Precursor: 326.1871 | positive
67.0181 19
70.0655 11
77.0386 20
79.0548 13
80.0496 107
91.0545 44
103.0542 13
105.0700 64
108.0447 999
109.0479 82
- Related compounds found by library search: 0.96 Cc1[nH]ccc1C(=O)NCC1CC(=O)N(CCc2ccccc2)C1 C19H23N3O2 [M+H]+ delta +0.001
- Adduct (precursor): [M+H]+
- Possible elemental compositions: C19H23N3O2 (+2.4 ppm), C11H27N5O4S (+4.5 ppm), C14H24ClN7 (+5.1 ppm); 28 CHNOPSFCl formulas within 10 ppm
- Which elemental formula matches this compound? C19H23N3O2
- Substructure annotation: amide; benzene ring; pyrrolidine
- Chemical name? 2-methyl-N-[1-(3-phenylpropanoyl)pyrrolidin-3-yl]-1H-pyrrole-3-carboxamide
- Structure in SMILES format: N1(C(=O)CCc2ccccc2)CCC(NC(=O)c2cc[nH]c2C)C1
- MS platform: Bruker timsTOF Pro 2
- Collision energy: 60 eV
- Collision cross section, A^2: 177.6
